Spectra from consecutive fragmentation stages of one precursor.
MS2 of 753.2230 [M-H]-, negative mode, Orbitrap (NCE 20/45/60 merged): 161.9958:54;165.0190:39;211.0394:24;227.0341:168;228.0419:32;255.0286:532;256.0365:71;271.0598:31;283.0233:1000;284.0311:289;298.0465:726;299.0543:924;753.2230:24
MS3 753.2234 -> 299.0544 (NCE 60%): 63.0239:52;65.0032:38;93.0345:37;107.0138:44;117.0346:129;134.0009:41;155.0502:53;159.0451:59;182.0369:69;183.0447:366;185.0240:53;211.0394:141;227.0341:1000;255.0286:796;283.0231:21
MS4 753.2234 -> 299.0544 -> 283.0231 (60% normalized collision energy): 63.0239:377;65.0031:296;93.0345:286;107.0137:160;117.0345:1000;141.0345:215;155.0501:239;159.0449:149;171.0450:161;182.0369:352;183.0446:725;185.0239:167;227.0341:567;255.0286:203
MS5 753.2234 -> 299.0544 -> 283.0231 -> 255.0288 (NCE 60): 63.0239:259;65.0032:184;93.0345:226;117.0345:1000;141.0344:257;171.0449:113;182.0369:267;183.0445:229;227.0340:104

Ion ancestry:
C34H41O19- -(C18H30O13)-> C16H11O6- -(CH4)-> C15H7O6- -(CO)-> C14H7O5-
formula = C34H42O19
class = Flavonoids / Flavonoid glycosides
np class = Shikimates and Phenylpropanoids; Flavonoids; Flavonols
name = Catharticin
smiles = COc1cc(O)c2c(=O)c(OC3OC(COC4OC(C)C(O)C(OC5OC(C)C(O)C(O)C5O)C4O)C(O)C(O)C3O)c(-c3ccc(O)cc3)oc2c1
reported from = Rhamnus thymifolius, Rhamnus disperma, Rhamnus cathartica
